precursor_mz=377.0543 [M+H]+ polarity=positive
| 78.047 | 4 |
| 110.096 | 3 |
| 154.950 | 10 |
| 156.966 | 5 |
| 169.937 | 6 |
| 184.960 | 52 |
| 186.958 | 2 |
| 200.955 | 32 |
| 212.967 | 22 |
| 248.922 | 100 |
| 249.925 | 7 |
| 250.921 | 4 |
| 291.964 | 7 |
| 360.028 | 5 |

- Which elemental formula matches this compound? C14H21BrN2O3S
- Which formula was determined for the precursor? C14H22BrN2O3S+
- Give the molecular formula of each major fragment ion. 291.964 C9H11BrNO3S+; 248.922 C7H6BrO3S+; 184.960 C7H6BrO+; 169.937 C6H3BrO+; 154.950 C6H4Br+
- Which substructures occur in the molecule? methoxy; primary amine; sulfonamide; benzene ring; piperidine; aryl bromide
- Candidate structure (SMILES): COc1ccc(S(=O)(=O)N2CCCC(C(C)N)C2)cc1Br
- Which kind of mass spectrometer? Bruker timsTOF Pro 2
- Which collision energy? 40 eV
- Collision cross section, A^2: 181.1
